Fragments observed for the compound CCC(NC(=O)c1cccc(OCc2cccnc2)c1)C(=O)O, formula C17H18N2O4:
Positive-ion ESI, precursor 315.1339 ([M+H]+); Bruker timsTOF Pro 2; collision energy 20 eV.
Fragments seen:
strong (>30%): 212.0714
medium (5-30%): 230.0818 269.1289 315.1344
CCS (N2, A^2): 168.3
